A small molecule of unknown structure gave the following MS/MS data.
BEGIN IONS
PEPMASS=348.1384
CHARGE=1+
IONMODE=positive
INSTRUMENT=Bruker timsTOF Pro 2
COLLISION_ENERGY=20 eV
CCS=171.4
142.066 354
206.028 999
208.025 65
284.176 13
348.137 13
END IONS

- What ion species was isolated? [M+H]+
- Monoisotopic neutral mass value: 347.1304
- Formula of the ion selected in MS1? C17H22N3O3S+
- From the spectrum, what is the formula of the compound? C17H21N3O3S
- Annotated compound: N-methyl-1-[(quinolin-8-yl)methanesulfonyl]piperidine-2-carboxamide
- Proposed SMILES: CNC(=O)C1CCCCN1S(=O)(=O)Cc1cccc2cccnc12
